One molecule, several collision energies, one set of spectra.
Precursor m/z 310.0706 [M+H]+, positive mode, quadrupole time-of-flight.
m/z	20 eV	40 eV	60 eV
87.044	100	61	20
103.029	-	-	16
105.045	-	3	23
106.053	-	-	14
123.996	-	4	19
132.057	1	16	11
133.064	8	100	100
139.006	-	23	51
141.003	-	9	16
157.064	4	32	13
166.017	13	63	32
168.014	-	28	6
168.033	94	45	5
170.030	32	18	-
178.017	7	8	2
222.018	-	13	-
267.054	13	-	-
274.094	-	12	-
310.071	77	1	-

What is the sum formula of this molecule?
C12H12ClN5O3
Name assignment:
N-[2-chloro-5-(1H-1,2,3,4-tetrazol-1-yl)phenyl]-1,4-dioxane-2-carboxamide
Which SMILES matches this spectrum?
O=C(Nc1cc(-n2cnnn2)ccc1Cl)C1COCCO1
